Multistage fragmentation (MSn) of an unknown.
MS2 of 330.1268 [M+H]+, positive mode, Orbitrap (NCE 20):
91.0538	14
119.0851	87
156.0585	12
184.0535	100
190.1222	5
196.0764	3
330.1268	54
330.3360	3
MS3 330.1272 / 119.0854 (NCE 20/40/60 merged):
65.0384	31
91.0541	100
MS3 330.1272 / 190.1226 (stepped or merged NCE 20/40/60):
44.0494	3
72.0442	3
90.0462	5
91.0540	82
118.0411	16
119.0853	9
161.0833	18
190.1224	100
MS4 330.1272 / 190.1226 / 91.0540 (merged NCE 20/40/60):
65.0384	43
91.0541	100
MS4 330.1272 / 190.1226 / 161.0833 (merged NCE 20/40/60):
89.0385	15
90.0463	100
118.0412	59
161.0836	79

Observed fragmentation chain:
C17H20N3O2S+, minus C8H9N3O2S gives C9H11+
C17H20N3O2S+, minus C5H4N2OS gives C12H16NO+, minus C5H9NO gives C7H7+
C17H20N3O2S+, minus C5H4N2OS gives C12H16NO+, minus C2H5 gives C10H11NO+
Identify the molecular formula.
C17H19N3O2S
Assigned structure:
N1(c2nccs2)CCN(C(=O)C(CC)c2ccccc2)CC1=O
